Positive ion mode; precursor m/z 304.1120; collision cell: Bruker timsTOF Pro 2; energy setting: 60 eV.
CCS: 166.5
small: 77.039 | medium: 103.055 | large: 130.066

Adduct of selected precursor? [M+H-NH3]+
Provide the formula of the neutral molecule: C15H20N4O2S
Identify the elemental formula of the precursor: C15H18N3O2S+
Functional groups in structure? primary amine, sulfonamide, benzene ring, imidazole
What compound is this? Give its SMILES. CCn1cc(S(=O)(=O)NC2Cc3ccccc3C2N)nc1C
